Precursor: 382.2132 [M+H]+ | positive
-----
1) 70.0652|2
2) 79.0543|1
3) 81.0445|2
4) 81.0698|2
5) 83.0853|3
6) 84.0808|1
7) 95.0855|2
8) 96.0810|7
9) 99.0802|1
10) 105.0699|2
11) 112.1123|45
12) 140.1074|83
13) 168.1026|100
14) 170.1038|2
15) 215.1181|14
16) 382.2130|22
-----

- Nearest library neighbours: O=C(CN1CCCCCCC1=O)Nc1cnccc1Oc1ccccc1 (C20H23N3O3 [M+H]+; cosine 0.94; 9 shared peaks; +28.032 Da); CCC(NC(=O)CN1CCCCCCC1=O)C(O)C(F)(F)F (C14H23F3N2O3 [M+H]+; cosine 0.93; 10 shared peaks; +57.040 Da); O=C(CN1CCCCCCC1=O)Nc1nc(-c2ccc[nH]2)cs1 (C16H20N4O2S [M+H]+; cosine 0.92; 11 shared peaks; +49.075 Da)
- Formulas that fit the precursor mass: C22H27N3O3 (+1.8 ppm), C19H31N3O3S (-7.1 ppm), C17H25F2N7O (-7.7 ppm); 50 CHNOPSFCl formulas within 10 ppm
- Formula: C22H27N3O3
- Assigned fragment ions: 168.1026 C9H14NO2+; 140.1074 C8H14NO+; 112.1123 C7H14N+
- What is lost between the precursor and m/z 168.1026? C13H14N2O
- rdbe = 11
- Translate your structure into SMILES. c1(C)c(C)cccc1Oc1ncccc1NC(=O)CN1CCCCCCC1=O
- Any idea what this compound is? N-[2-(2,3-dimethylphenoxy)pyridin-3-yl]-2-(2-oxoazocan-1-yl)acetamide
- Instrument: Bruker timsTOF Pro 2
- CE: stepped 20/40/60 eV
- CCS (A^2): 195.4
